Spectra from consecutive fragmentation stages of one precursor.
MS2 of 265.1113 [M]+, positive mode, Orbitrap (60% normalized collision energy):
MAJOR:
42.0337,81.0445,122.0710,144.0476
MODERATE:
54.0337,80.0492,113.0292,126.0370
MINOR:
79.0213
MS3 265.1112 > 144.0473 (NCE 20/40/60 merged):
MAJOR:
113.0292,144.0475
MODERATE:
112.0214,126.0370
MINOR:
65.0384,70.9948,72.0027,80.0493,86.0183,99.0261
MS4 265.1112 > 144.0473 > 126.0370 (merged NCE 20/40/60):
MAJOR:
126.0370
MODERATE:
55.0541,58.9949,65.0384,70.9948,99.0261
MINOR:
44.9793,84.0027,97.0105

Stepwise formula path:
C12H17N4OS+ -(C6H7N3)-> C6H10NOS+ -(H2O)-> C6H8NS+
1. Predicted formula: C12H17N4OS+
2. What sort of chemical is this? Pyrimidines and pyrimidine derivatives
3. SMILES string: Cc1ncc(C[n+]2csc(CCO)c2C)c(N)n1
4. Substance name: thiamine
5. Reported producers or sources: Escherichia coli, Homo sapiens, Trigonella foenum-graecum and 2 more
